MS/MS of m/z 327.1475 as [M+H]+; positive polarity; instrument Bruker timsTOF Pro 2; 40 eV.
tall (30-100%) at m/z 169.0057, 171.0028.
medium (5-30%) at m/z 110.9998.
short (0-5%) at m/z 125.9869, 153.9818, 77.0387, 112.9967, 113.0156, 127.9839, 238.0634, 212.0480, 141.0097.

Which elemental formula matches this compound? C16H23ClN2O3. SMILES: CCC(CO)N1CCN(C(=O)c2cc(Cl)ccc2OC)CC1. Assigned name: 2-[4-(5-chloro-2-methoxybenzoyl)piperazin-1-yl]butan-1-ol.
